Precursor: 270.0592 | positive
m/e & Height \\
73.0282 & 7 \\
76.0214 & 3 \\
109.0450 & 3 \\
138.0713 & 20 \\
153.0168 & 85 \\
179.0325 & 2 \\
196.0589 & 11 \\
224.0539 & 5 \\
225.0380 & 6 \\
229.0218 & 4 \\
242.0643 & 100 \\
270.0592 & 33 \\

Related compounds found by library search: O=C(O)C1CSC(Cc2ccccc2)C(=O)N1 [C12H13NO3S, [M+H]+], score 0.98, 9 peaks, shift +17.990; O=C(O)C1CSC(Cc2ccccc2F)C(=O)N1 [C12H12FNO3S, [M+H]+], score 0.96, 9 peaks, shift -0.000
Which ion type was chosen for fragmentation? [M+H]+
Formula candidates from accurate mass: C12H12FNO3S (-1.0 ppm), C13H5F2N5 (+2.3 ppm), C6H13FN5O2PS (+2.8 ppm), C9H10F3NO5 (+3.0 ppm), C7H12F5NO2S (+3.8 ppm); 13 CHNOPSFCl formulas within 5 ppm
What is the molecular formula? C12H12FNO3S
Assigned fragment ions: 242.0643 C11H13FNO2S+, 196.0589 C10H11FNS+, 153.0168 C8H6FS+, 138.0713 C8H9FN+, 73.0282 C3H5O2+
Which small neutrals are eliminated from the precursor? CO (carbon monoxide) to 242.0643
Marker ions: 109.0450 = fluorobenzyl
Output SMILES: O=C(O)C1CSC(Cc2ccc(F)cc2)C(=O)N1
MS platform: Orbitrap ID-X
Collision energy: NCE 20
